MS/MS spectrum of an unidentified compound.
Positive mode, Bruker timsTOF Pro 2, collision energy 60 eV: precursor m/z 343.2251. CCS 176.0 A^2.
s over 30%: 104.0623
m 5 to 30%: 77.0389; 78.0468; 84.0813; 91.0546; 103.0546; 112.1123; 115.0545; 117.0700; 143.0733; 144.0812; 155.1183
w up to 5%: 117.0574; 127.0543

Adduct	[M+H]+
Precursor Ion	C18H27N6O+
Fragments	155.1183 C8H15N2O+; 112.1123 C7H14N+; 104.0623 C8H8+; 103.0546 C8H7+; 91.0546 C7H7+; 84.0813 C5H10N+; 78.0468 C6H6+; 77.0389 C6H5+
Diagnostic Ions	91.0546 = benzyl/tropylium; 84.0813 = tetrahydropyridinium (piperidine type); 77.0389 = phenyl
Formula	C18H26N6O
Rdbe	9
Smiles	CCN1CCC(NC(=O)NC(C)c2ccc(-n3ccnn3)cc2)CC1
